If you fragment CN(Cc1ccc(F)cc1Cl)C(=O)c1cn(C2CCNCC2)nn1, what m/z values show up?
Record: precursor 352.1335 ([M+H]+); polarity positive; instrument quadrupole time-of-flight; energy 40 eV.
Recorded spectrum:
Peak m/z	norm. int.	Ion
143.0066	1.00	C7H5ClF+
84.0822	0.43	C5H10N+
82.0661	0.09	C5H8N+
155.0066	0.05	C8H5ClF+
190.0666	0.04
170.0172	0.03	C8H6ClFN+
107.0300	0.02	C7H4F+
198.0121	0.02	C9H6ClFNO+
CCS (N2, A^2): 180.9
